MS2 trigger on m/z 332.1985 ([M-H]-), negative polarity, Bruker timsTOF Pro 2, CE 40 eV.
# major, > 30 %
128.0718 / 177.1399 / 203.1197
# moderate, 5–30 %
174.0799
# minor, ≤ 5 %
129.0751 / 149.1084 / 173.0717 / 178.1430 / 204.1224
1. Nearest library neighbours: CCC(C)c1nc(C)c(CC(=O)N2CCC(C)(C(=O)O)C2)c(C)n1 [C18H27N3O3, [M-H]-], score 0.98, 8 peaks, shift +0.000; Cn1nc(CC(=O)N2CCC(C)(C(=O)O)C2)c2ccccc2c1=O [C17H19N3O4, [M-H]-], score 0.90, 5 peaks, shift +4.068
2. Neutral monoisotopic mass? 333.2052
3. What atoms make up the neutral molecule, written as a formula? C18H27N3O3
4. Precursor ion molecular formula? C18H26N3O3-
5. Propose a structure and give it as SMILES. CCC(C)c1nc(C)c(CC(=O)NC2CCC(C(=O)O)C2)c(C)n1
